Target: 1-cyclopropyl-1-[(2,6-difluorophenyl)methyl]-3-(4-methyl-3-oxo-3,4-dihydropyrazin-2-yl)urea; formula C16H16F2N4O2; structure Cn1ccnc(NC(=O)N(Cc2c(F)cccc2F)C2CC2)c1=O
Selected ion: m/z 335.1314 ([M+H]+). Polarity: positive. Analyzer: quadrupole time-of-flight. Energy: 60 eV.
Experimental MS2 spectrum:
101.0203 55
107.0297 38
109.0402 72
127.0360 999
152.0463 63
CCS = 173.4
